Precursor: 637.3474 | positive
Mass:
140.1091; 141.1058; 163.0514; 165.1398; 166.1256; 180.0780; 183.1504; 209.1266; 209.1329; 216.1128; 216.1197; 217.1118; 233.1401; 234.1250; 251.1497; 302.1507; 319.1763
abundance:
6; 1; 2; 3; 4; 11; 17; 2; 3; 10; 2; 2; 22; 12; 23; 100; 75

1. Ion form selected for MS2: [2M+H]+
2. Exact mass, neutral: 318.1692
3. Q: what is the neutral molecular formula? C16H22N4O3
4. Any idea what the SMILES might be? CC1(C)CN(C(=O)C2CC2)CCN1C(=O)c1cc(C(N)=O)c[nH]1
5. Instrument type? Bruker timsTOF Pro 2
6. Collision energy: 40 eV
7. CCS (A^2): 257.6
